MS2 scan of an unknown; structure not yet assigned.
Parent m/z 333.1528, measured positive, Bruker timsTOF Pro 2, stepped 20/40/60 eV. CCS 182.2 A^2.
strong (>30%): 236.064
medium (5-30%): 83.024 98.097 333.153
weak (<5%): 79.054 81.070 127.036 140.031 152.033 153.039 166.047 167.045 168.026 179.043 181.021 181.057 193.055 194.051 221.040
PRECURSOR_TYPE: [M+H]+
Suggest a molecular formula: C17H18F2N4O
Structure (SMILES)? Cn1nc(-c2cc(F)cc(F)c2)cc1NC(=O)N1CCCC2CC21
